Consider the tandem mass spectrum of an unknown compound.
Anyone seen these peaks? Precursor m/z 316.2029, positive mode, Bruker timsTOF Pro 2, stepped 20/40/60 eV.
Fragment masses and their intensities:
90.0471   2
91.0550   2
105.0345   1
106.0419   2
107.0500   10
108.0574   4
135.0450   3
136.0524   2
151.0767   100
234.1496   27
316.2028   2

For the [M+H]+ case the neutral comes to 316.2029 - 1.0073 = 315.1956 Da.
Even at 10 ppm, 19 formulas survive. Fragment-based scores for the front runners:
C15H26FN3O3 -0.6 ppm, 100%
C11H25N9S +0.8 ppm, 100%
C18H25N3O2 +3.0 ppm, 100%
No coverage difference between C18H25N3O2 and C11H25N9S was observed; formula = C18H25N3O2 (+3.0 ppm, RDBE 8).
Product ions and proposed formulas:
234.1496 C14H20NO2+, loss of C4H6N2
151.0767 C9H11O2+, loss of C9H15N3
135.0450 C8H7O2+, loss of C10H19N3
107.0500 C7H7O+, loss of C11H19N3O; hydroxybenzyl
Annotation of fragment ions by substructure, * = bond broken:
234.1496 *CC1CCCN1Cc1ccc(OC)c(OC)c1
151.0767 *Cc1ccc(OC)c(OC)c1
135.0450 *c1ccc(OC)c(OC)c1
Thus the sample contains 1-({1-[(3,4-dimethoxyphenyl)methyl]pyrrolidin-2-yl}methyl)-2-methyl-1H-imidazole (C18H25N3O2), drawn as c1(C)nccn1CC1CCCN1Cc1ccc(OC)c(OC)c1.
